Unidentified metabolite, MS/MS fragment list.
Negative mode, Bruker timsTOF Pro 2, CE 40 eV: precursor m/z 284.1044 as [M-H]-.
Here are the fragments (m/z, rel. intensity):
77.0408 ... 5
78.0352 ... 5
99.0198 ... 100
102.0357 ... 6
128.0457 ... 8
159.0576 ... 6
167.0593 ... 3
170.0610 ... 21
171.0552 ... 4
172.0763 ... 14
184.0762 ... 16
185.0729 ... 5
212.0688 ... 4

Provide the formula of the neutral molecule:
C15H15N3O3
Inferred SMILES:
O=C1NCC(C(=O)NC(c2ccccc2)c2ccco2)N1
